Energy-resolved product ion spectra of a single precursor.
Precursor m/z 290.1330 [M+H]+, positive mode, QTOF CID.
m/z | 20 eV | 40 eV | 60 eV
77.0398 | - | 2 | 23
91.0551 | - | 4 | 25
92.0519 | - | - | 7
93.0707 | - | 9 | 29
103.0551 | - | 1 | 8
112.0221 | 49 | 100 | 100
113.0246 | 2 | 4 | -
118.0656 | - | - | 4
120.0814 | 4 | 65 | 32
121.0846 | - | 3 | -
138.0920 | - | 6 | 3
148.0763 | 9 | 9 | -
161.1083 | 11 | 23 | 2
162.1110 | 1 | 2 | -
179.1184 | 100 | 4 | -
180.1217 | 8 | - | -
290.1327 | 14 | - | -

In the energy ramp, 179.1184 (C10H15N2O+) starts as the base peak and 112.0221 (C5H6NS+) ends as it.
Molecular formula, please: C15H19N3OS. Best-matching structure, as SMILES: CC(C)c1ccc(C(=O)N(C)CCc2nccs2)nc1.
